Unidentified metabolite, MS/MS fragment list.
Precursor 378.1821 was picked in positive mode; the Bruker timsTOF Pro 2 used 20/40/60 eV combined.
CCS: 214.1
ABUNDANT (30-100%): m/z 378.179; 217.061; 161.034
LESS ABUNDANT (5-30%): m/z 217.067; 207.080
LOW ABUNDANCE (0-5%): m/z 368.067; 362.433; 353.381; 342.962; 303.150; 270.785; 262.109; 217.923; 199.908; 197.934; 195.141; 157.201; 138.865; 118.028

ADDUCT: [M+H-NH3]+
FORMULA: C22H26N4O3
SMILES: CCn1c(=O)[nH]c2cc(C(=O)NCC(N)c3ccc(C(C)C)cc3)ccc2c1=O
NAME: N-{2-amino-2-[4-(propan-2-yl)phenyl]ethyl}-3-ethyl-2,4-dioxo-1,2,3,4-tetrahydroquinazoline-7-carboxamide
